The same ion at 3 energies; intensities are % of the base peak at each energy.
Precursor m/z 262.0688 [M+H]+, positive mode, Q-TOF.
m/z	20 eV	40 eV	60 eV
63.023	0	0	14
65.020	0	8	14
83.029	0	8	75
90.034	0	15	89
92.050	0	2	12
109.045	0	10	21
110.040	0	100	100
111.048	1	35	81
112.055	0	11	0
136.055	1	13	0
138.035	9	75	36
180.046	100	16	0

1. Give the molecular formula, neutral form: C11H10F3NO3
2. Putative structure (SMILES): CC(=O)Nc1cc(C(=O)OCC(F)F)ccc1F
3. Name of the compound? 2,2-difluoroethyl 3-acetamido-4-fluorobenzoate
